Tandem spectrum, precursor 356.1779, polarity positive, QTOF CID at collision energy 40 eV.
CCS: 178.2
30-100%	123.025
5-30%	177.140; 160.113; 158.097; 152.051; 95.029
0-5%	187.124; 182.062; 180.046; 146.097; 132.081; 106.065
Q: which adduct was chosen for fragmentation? [M+H]+. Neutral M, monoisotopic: 355.1696. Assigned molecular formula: C20H22FN3O2. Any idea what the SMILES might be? O=C(CNC(=O)c1ccccc1F)NCC1CCN(c2ccccc2)C1.
